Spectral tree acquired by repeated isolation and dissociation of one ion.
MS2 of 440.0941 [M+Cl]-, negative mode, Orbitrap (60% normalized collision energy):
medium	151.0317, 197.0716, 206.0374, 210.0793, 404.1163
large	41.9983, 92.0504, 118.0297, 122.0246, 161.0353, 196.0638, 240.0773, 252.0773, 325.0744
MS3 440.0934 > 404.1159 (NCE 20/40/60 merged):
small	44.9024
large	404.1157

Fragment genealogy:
C23H20Cl2N3O2- -(ClH)-> C23H19ClN3O2-
1. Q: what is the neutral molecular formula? C23H20ClN3O2
2. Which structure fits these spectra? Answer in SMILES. O=C(NCC1(c2ccc(Cl)cc2)CC1)c1ccc(NC(=O)c2ccncc2)cc1
